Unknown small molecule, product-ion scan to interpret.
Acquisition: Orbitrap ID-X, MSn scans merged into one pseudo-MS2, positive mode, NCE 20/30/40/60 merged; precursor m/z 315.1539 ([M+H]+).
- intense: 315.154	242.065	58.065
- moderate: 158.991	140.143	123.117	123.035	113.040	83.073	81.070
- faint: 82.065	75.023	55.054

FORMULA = C15H23FN2O2S
NAME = 2-fluoro-N-(2,2,6,6-tetramethylpiperidin-4-yl)benzenesulfonamide
SMILES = CC1(C)CC(NS(=O)(=O)c2ccccc2F)CC(C)(C)N1
